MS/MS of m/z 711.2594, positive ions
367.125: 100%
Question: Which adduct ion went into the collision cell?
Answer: [2M+Na]+
Question: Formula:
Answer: C16H19F3N2O3
Question: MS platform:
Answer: Bruker timsTOF Pro 2
Question: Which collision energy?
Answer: 40 eV
Question: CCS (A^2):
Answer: 244.8
